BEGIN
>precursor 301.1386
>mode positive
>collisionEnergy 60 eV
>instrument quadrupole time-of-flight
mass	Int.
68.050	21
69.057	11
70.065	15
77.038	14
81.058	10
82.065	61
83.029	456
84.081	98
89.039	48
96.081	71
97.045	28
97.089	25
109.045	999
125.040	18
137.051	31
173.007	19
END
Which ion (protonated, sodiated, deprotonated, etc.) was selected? [M+H]+. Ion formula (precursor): C14H22FN2O2S+. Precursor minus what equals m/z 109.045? C7H16N2O2S. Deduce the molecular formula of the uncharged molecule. C14H21FN2O2S. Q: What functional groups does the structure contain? secondary amine, sulfonamide, benzene ring, piperidine, aryl fluoride. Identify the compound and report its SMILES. Cc1ccc(F)c(S(=O)(=O)N2CCC(CNC)CC2)c1.
